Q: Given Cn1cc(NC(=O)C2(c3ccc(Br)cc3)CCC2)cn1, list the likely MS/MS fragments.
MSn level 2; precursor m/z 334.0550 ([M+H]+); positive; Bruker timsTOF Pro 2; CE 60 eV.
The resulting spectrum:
76.031 / 2; 101.039 / 3; 102.047 / 100; 115.055 / 9; 116.062 / 8; 117.058 / 2; 122.072 / 5; 128.063 / 2; 129.070 / 11; 180.965 / 70; 184.088 / 2
Collision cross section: 179.0
